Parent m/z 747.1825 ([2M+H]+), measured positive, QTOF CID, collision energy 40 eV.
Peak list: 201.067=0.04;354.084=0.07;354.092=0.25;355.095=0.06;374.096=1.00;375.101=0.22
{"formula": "C18H13F2N3O4", "smiles": "O=C(CCn1ncc(=O)c2ccccc21)Nc1ccc2c(c1)OC(F)(F)O2", "name": "N-(2,2-difluoro-1,3-dioxaindan-5-yl)-3-(4-oxo-1,4-dihydrocinnolin-1-yl)propanamide"}
